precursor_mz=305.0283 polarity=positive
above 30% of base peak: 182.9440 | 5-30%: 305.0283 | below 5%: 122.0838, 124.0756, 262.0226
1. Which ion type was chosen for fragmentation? [M+H-H2O]+
2. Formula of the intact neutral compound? C14H15BrN2O2
3. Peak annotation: 182.9440 C7H4BrO+
4. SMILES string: Cn1cccc1C(O)CNC(=O)c1ccccc1Br
5. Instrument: Orbitrap ID-X
6. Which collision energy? NCE 20%
